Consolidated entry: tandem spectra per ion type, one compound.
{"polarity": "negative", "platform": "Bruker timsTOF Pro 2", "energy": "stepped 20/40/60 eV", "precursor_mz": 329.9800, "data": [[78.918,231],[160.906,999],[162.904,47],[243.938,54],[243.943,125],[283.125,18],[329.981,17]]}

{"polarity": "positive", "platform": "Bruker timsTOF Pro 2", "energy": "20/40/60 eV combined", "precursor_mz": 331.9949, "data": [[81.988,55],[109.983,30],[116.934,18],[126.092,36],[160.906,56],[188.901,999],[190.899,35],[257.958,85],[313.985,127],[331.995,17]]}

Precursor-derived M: 330.9873 from 329.9800 as [M-H]-, 330.9876 from 331.9949 as [M+H]+.
{"formula": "C12H14BrNO3S", "fragments": "from the [M+H]+ precursor, 313.985 C12H13BrNO2S+; 257.958 C9H9BrNOS+; 188.901 C5H2BrOS+; 160.906 C4H2BrS+; 81.988 C4H2S+", "smiles": "CC(CN(C(=O)c1sccc1Br)C1CC1)C(=O)O"}
